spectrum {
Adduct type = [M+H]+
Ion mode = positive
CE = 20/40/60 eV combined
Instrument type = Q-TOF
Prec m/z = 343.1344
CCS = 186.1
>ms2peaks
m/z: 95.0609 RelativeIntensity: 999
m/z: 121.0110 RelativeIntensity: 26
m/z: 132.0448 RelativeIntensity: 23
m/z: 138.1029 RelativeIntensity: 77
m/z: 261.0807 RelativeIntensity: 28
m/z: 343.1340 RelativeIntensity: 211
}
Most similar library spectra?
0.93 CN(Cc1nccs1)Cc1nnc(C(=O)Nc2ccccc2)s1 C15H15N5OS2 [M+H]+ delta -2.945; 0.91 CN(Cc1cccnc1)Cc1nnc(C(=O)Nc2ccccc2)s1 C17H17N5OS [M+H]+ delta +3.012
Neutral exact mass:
342.1263
Determine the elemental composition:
C16H18N6OS
Write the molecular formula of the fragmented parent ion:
C16H19N6OS+
Identify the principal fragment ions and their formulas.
138.1029 C7H12N3+, 95.0609 C5H7N2+
Can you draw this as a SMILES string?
N(C(=O)c1nnc(CN(C)Cc2nccn2C)s1)c1ccccc1
